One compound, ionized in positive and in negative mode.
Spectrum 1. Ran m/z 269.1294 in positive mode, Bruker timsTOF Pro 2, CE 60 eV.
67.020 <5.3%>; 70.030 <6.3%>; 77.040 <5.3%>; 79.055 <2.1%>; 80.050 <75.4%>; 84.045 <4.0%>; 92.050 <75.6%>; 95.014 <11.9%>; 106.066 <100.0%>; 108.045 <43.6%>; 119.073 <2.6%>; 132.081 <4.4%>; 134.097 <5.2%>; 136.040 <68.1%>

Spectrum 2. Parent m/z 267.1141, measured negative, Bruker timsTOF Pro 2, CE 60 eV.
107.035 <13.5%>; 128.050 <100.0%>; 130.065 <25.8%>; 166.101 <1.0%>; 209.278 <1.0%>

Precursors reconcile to 268.1221 from 269.1294 as [M+H]+, 268.1214 from 267.1141 as [M-H]-.
Q: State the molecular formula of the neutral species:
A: C16H16N2O2
Q: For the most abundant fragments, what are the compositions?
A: from the [M+H]+ precursor, 136.040 C7H6NO2+, 108.045 C6H6NO+, 106.066 C7H8N+, 92.050 C6H6N+, 80.050 C5H6N+
Q: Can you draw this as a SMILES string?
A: Cc1cc(=O)c(C(=O)N2CCCc3ccccc32)c[nH]1
Q: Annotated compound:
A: 2-methyl-5-(1,2,3,4-tetrahydroquinoline-1-carbonyl)-1,4-dihydropyridin-4-one
